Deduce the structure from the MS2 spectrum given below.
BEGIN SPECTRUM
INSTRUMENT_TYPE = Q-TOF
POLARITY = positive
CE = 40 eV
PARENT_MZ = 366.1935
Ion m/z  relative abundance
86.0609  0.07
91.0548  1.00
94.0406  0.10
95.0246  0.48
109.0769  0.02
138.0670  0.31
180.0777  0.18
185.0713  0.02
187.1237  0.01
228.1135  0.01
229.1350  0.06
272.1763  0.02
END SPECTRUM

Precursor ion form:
[M+H]+
Predicted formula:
C20H23N5O2
Putative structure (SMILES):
N1(C(=O)c2cc[nH]n2)CCOCC1c1c(C)nn(Cc2ccccc2)c1C
